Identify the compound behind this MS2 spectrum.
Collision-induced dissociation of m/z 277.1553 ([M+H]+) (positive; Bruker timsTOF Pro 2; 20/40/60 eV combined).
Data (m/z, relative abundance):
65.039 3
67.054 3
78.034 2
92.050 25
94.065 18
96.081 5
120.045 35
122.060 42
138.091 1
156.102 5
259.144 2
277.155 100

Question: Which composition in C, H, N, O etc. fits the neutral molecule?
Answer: C15H20N2O3
Question: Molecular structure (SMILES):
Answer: Cc1cncc(C(=O)N2CCCC(CCC(=O)O)C2)c1
Question: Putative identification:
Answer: 3-[1-(5-methylpyridine-3-carbonyl)piperidin-3-yl]propanoic acid
